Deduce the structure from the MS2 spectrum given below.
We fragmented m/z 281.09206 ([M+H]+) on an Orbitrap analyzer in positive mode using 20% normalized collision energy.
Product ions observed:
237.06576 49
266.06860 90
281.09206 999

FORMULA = C16H12N2O3
SMILES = COc1c(OC)c2nccc3c4ccccc4n(c1=O)c23
NAME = 4,5-DIMETHOXYCANTHIN-6-ONE
